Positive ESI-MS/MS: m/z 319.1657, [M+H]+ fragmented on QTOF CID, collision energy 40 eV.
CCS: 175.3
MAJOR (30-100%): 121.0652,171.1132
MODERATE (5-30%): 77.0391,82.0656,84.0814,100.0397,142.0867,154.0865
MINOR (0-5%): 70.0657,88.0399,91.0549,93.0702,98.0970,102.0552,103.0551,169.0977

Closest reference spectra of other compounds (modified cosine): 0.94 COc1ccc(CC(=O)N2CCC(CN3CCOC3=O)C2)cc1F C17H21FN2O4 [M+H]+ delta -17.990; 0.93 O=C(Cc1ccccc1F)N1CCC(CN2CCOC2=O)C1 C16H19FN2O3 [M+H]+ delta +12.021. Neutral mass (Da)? 318.1580. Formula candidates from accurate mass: C9H24ClFN6O3 (+0.6 ppm), C17H22N2O4 (+1.5 ppm), C18H18N6 (-2.7 ppm), C12H22F4N2O3 (+5.6 ppm), C17H22F4O (-7.1 ppm); 34 CHNOPSFCl formulas within 10 ppm. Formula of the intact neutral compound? C17H22N2O4. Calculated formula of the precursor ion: C17H23N2O4+. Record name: 3-({1-[2-(3-hydroxy-4-methylphenyl)acetyl]pyrrolidin-3-yl}methyl)-1,3-oxazolidin-2-one. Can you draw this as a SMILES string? C(C1CCN(C(=O)Cc2ccc(C)c(O)c2)C1)N1CCOC1=O.
